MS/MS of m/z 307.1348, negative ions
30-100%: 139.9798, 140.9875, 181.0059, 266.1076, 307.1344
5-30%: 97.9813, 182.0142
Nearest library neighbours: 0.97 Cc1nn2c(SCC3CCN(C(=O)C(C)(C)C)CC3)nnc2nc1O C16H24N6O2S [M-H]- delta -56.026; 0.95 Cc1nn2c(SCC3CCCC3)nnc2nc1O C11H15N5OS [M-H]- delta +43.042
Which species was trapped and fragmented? [M-H]-
Enter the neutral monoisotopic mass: 308.1419
Formulas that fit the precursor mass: C7H19F3N6O4 (+0.3 ppm), C15H23F3OS (-0.3 ppm), C14H26Cl2N2O (-0.5 ppm), C13H20N6OS (+0.5 ppm), C14H25ClO5 (+9.8 ppm); 34 CHNOPSFCl formulas within 10 ppm
Deduce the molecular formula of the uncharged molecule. C13H20N6OS
Molecular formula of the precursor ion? C13H19N6OS-
What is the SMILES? Cc1nn2c(SCCC3CCCCN3C)nnc2nc1O
Which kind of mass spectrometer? Bruker timsTOF Pro 2
Which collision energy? 20/40/60 eV combined
CCS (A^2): 236.8
